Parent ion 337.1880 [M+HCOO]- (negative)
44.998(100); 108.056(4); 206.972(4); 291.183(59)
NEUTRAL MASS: 292.1899
CANDIDATE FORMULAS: C15H24N4O2 (-0.4 ppm), C8H24N10S (-2.8 ppm), C14H28O6 (+4.1 ppm); 7 CHNOPSFCl formulas within 5 ppm
FORMULA: C15H24N4O2
SMILES: CC(Cn1cc(C2CC2)nn1)NC(=O)C1(C)CCCOC1
INSTRUMENT: Orbitrap ID-X
COLLISION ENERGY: 15% (normalized)
